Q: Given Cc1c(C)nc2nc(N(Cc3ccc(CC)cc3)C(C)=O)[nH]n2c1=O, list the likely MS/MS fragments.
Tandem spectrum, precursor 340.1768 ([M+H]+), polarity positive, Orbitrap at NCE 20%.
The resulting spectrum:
119.0851|100 <C9H11+>
161.0593|4
192.0876|2 <C8H10N5O+>
222.0986|9 <C9H12N5O2+>
298.1663|6 <C16H20N5O+>
340.1762|10 <C18H22N5O2+>
